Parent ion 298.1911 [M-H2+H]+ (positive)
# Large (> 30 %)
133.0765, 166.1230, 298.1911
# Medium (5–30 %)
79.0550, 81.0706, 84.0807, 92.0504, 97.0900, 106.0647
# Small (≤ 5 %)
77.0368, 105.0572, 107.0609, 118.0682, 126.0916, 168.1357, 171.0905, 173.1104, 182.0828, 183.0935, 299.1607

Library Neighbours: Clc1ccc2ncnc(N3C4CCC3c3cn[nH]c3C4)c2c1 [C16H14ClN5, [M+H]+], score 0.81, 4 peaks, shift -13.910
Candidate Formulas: C18H25N3O (-1.0 ppm), C16H30NO2P (-6.5 ppm), C8H26FN9S (-7.1 ppm); 11 CHNOPSFCl formulas within 10 ppm
Formula: C18H25N3O
Precursor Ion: C18H24N3O+
Fragments: 166.1230 C10H16NO+; 133.0765 C8H9N2+; 106.0647 C7H8N+; 97.0900 C6H11N+; 92.0504 C6H6N+; 84.0807 C5H10N+; 81.0706 C6H9+; 79.0550 C6H7+
Smiles: C=CCCC(O)CN1CCCC1c1nc2ccccc2n1C
Instrument: Bruker timsTOF Pro 2
Collision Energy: 20/40/60 eV combined
Ccs: 178.1
